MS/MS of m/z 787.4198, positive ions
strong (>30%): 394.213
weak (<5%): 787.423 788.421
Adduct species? [2M+H]+. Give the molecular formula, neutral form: C23H27N3O3. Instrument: Bruker timsTOF Pro 2. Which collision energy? 20 eV. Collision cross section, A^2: 277.4.
